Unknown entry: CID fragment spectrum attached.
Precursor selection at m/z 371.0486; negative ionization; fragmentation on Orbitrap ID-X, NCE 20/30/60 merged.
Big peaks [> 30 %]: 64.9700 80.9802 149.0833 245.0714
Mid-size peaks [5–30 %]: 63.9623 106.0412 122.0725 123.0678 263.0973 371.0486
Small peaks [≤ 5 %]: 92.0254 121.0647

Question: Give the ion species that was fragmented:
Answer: [M-H]-
Question: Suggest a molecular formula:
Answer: C13H16N4O5S2
Question: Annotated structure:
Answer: COCCn1nnc2c1CCN(S(=O)(=O)c1cc(C(=O)O)cs1)C2
